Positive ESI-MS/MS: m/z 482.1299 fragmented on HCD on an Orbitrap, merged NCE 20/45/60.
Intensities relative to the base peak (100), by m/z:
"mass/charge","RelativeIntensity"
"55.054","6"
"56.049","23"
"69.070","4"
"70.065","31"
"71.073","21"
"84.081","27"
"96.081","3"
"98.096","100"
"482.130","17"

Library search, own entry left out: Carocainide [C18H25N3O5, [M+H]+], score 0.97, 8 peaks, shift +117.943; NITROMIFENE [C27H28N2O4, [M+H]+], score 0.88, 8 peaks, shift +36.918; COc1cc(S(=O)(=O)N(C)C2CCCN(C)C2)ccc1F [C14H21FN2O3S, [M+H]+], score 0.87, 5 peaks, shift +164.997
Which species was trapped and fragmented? [M+H]+
Which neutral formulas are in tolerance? C25H24ClN3O3S (-0.1 ppm), C26H16F5N3O (+2.6 ppm), C15H16F5N9O4 (-4.0 ppm); 182 CHNOPSFCl formulas within 5 ppm
Deduce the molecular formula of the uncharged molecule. C25H24ClN3O3S
Q: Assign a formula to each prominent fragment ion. 98.096 C6H12N+; 84.081 C5H10N+; 71.073 C4H9N+; 70.065 C4H8N+; 69.070 C5H9+; 56.049 C3H6N+; 55.054 C4H7+
Structure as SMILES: COc1cc(-n2cnc3cc(-c4ccc(Cl)cc4)sc3c2=O)ccc1OCCN1CCCC1
